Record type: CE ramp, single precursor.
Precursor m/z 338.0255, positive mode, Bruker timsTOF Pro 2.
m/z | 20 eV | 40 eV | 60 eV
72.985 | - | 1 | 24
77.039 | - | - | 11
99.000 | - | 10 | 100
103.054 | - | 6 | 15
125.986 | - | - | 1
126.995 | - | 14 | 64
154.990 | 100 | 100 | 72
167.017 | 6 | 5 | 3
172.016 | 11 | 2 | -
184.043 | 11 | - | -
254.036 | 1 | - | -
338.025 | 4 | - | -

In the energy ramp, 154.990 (C7H4ClO2+) starts as the base peak and 99.000 (C5H4Cl+) ends as it.
ADDUCT	[M+H]+
FRAGMENTS	184.043 C8H10NO2S+; 172.016 C7H7ClNO2+; 154.990 C7H4ClO2+; 126.995 C6H4ClO+; 103.054 C8H7+; 99.000 C5H4Cl+; 77.039 C6H5+
FORMULA	C15H12ClNO4S
SMILES	O=C(NC1CS(=O)(=O)c2ccccc21)c1cc(Cl)ccc1O
